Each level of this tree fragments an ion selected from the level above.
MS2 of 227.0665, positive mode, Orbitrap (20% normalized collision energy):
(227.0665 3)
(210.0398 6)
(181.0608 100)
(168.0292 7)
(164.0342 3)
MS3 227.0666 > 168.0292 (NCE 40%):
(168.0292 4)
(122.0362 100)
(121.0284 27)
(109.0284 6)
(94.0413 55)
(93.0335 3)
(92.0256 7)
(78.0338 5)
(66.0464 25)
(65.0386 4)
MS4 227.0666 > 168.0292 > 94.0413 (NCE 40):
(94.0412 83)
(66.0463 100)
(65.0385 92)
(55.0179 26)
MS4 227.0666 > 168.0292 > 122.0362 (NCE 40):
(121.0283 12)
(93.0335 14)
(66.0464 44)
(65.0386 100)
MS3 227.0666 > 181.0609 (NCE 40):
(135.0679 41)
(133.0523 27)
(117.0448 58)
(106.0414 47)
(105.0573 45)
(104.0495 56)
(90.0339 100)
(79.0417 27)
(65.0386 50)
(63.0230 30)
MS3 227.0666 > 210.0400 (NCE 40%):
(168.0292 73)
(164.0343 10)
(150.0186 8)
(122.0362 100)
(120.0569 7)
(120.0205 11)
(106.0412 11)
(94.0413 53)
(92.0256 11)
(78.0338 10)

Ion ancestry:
C9H11N2O5+ -(C2H5NO)-> C7H6NO4+ -(CNO3)-> C6H6O+
C9H11N2O5+ -(C2H5NO)-> C7H6NO4+ -(NO2)-> C7H6O2+
C9H11N2O5+ -(CH2O2)-> C8H9N2O3+
C9H11N2O5+ -(H3N)-> C9H8NO5+
1. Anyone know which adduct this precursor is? [M+H]+
2. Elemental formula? C9H10N2O5
3. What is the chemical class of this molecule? Carboxylic acids and derivatives / Amino acids, peptides, and analogues
4. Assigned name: 3-Nitro-L-tyrosine
5. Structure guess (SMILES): c1cc(O)c([N+](=O)[O-])cc1CC(N)C(=O)O
